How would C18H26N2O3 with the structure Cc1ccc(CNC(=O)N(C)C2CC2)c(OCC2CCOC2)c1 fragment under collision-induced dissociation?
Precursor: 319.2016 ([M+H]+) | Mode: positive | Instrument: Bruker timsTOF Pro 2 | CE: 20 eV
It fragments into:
m/z (Th) | relative abundance | label
83.050 | 152 | C5H7O+
98.061 | 114 | C5H8NO+
127.087 | 71 | C6H11N2O+
135.081 | 509 | C9H11O+
159.081 | 141 | C11H11O+
161.096 | 459 | C11H13O+
187.112 | 1000 | C13H15O+
205.123 | 575 | C13H17O2+
CCS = 173.7
